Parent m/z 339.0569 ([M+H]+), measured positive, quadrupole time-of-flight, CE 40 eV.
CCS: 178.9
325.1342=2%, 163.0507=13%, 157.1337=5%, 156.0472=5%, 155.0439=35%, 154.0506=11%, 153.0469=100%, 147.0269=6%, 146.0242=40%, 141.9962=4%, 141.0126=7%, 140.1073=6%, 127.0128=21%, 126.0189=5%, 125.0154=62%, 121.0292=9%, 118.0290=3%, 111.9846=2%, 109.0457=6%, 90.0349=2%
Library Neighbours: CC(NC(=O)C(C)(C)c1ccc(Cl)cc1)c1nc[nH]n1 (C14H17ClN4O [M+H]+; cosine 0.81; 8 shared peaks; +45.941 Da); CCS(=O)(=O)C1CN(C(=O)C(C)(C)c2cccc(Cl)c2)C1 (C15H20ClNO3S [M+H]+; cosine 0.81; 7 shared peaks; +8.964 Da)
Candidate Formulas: C15H15ClN2O3S (+1.3 ppm), C11H13F6O3P (-3.0 ppm), C9H17ClF2N2O5S (-5.5 ppm), C8H9F3N8O2S (-7.4 ppm), C13H8F2N4O5 (+9.9 ppm); 122 CHNOPSFCl formulas within 10 ppm
Formula: C15H15ClN2O3S
Groups: carboxylic acid, amide, benzene ring, thiazole, aryl chloride
Smiles: CC(C)(C(=O)NCc1nc(C(=O)O)cs1)c1ccc(Cl)cc1
